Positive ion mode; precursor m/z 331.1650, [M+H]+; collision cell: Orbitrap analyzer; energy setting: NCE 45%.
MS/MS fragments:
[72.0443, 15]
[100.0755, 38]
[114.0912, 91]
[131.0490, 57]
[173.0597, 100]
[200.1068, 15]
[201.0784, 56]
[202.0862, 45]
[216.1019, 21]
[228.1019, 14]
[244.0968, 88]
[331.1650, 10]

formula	C18H22N2O4
neutral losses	C4H9NO (morpholine) to 244.0968
diagnostic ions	100.0755 = methylene-morpholinium
smiles	CC(=O)C1=C(O)C(=O)N(CCN2CCOCC2)C1c1ccccc1
name	4-Acetyl-3-hydroxy-1-(2-morpholin-4-yl-ethyl)-5-phenyl-1,5-dihydro-pyrrol-2-one
